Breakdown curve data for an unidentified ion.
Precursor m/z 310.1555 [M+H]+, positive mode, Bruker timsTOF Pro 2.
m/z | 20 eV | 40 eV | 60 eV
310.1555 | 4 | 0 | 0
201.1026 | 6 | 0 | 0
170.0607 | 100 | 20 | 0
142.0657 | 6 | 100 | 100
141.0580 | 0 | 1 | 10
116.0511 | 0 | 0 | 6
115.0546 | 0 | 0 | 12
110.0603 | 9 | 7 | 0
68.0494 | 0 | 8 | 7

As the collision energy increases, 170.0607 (C11H8NO+) gives way to 142.0657 (C10H8N+) as the dominant ion.
Q: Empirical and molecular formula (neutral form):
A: C18H19N3O2
Q: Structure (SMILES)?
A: Cc1noc(C)c1CN(C)C(=O)Cc1cccc2cccnc12
